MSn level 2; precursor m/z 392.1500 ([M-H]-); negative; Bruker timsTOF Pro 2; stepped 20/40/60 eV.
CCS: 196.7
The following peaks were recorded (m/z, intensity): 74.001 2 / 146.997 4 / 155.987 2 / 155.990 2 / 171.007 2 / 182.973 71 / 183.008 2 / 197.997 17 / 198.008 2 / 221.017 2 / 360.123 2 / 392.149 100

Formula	C18H24ClN5O3
Groups	amide; methoxy; tertiary amine; aniline nitrogen; benzene ring; piperazine; pyrazole
Smiles	COc1cc(NC(=O)CN2CCN(c3cnn(C)c3)CC2)c(OC)cc1Cl
